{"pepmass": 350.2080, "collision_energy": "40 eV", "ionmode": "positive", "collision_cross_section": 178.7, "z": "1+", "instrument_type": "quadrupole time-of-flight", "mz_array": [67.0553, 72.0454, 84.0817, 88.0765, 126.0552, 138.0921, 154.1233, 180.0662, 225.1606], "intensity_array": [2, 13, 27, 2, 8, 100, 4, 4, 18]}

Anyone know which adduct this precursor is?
[M+H]+
Loss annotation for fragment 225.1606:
C6H7NO2
Molecular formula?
C18H27N3O4
Ring/double-bond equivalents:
7
Inferred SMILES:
Cc1cc(O)cc(=O)n1CCC(=O)NC1CCCC1N1CCC(O)C1
